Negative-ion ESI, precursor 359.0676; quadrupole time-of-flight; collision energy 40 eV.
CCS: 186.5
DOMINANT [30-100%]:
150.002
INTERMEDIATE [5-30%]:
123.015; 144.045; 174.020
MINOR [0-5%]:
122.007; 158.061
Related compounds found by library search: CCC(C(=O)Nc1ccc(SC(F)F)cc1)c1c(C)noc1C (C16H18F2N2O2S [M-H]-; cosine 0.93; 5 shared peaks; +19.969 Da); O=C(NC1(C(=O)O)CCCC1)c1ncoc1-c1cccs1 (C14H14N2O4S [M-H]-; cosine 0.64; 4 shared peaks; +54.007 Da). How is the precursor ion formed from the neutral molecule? [M-H]-. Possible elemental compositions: C18H14F2N2O2S (+1.3 ppm), C10H19ClFN4O5P (-4.7 ppm), C9H13F4N6O3P (+7.2 ppm), C8H18ClFN8OS2 (+8.7 ppm); 142 CHNOPSFCl formulas within 10 ppm. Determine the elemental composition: C18H14F2N2O2S. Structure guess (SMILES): C=C1c2ccccc2C(=O)N1CC(=O)Nc1ccc(SC(F)F)cc1.
